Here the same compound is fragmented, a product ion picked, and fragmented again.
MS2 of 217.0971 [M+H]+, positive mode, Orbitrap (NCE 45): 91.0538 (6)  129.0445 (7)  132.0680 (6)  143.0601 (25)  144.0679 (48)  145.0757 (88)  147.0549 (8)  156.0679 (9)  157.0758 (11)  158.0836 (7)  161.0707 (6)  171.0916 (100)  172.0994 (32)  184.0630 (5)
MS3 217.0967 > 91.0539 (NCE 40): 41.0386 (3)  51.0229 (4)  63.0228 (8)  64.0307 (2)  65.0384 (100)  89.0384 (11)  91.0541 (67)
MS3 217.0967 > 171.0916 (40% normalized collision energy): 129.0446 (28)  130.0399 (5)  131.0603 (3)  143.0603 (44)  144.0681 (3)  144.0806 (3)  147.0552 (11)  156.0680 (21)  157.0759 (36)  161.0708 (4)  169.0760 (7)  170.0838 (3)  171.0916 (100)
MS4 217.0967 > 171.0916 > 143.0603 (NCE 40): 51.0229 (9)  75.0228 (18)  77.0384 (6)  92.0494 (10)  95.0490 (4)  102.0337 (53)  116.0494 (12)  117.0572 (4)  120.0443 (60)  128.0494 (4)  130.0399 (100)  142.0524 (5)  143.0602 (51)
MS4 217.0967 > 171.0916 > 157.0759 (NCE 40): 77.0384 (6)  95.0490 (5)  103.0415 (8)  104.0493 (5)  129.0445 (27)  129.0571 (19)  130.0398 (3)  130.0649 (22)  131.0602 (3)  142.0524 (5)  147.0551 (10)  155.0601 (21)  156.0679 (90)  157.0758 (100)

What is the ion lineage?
C12H13N2O2+ -(CH2O2)-> C11H11N2+ -(C2H4)-> C9H7N2+
C12H13N2O2+ -(CH2O2)-> C11H11N2+ -(CH2)-> C10H9N2+
Q: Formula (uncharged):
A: C12H12N2O2
Q: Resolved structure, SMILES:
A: CC(Cc1cnc2ccccc2n1)C(=O)O
